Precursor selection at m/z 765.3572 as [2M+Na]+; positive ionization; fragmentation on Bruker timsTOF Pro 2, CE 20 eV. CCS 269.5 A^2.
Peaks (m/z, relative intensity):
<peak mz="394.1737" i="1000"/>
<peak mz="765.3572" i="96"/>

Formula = C20H25N3O4
